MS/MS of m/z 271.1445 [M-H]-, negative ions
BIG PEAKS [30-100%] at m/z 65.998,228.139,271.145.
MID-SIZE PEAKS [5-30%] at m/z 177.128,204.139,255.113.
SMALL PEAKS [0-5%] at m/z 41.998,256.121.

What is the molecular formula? C16H20N2O2. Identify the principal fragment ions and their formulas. 228.139 C15H18NO-, 177.128 C12H17O-, 65.998 C3NO-. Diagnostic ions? 41.998 = cyanate. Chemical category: Hydroxycinnamic acids and derivatives. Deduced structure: C(N)(=O)C(C#N)=Cc1cc(C(C)C)c(O)c(C(C)C)c1. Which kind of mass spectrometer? Orbitrap ID-X. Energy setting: 45% (normalized).
